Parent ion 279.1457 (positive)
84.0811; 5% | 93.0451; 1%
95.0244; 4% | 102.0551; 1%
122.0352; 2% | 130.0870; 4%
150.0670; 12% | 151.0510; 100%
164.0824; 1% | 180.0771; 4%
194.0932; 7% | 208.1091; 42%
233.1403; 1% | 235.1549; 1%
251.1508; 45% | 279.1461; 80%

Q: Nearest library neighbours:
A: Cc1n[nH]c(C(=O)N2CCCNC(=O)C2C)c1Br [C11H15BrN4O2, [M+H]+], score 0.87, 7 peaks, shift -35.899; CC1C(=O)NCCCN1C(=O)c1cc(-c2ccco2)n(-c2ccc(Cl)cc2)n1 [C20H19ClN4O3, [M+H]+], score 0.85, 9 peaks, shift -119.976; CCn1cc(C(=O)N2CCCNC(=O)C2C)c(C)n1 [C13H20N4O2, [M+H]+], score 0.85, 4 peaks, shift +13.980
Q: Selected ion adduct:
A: [M+H]+
Q: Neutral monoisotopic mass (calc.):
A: 278.1379
Q: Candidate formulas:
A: C13H18N4O3 (+1.9 ppm), C13H26O2S2 (+3.6 ppm), C11H23N2O4P (-4.0 ppm), C8H18F4N4O2 (+6.6 ppm); 12 CHNOPSFCl formulas within 10 ppm
Q: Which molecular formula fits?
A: C13H18N4O3
Q: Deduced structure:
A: CC1C(=O)NCCCN1C(=O)c1cc2n(n1)CCCO2
Q: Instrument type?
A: Bruker timsTOF Pro 2
Q: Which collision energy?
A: stepped 20/40/60 eV
Q: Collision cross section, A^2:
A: 161.6
